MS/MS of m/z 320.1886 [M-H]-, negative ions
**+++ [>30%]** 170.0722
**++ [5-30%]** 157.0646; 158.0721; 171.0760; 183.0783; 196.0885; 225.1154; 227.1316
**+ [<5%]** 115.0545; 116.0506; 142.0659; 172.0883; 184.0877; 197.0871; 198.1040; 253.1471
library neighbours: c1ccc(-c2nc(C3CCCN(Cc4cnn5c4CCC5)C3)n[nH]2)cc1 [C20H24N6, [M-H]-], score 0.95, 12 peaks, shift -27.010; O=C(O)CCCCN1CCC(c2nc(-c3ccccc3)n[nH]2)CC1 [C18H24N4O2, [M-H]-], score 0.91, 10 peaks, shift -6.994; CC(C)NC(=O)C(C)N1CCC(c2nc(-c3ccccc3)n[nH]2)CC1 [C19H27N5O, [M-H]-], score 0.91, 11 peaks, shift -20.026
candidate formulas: C19H23N5 (+1.7 ppm), C11H24F5N5 (+2.1 ppm), C13H25F2N5O2 (-5.5 ppm); 17 CHNOPSFCl formulas within 10 ppm
formula: C19H23N5
precursor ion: C19H22N5-
fragments: 227.1316 C13H15N4-; 170.0722 C10H8N3-; 158.0721 C9H8N3-
smiles: N#CC1CCC(N2CCCC(c3n[nH]c(-c4ccccc4)n3)C2)C1
instrument: Bruker timsTOF Pro 2
collision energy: 60 eV
ccs: 185.1
